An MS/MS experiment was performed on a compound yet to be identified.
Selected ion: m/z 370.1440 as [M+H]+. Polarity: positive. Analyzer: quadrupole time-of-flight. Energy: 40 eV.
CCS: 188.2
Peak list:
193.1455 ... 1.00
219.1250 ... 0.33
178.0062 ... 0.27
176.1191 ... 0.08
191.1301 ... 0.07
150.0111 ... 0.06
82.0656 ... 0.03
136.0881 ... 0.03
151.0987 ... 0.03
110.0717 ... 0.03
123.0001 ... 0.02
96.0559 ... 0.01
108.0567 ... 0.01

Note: [M+H]+ assumed; M = 370.1440 - 1.0073 = 369.1367 Da.
Elemental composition C19H20ClN5O (+2.9 ppm, RDBE 12), picked from 84 formulas within 10 ppm.
Taking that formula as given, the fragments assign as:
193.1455 C10H17N4+, loss of C9H4ClNO
178.0062 C9H5ClNO+, loss of C10H16N4
176.1191 C10H14N3+, loss of C9H7ClN2O
150.0111 C8H5ClN+, loss of C11H16N4O
82.0656 C5H8N+, loss of C14H13ClN4O
Cleavage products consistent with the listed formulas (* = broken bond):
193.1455 *N1CCC(c2nncn2C2CC2)CC1
178.0062 *C(=O)c1[nH]c2ccccc2c1Cl
176.1191 *CCC(CC*)c1nncn1C1CC1
150.0111 *c1[nH]c2ccccc2c1Cl
Identified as Clc1c(C(=O)N2CCC(c3nncn3C3CC3)CC2)[nH]c2ccccc12 (molecular formula C19H20ClN5O).
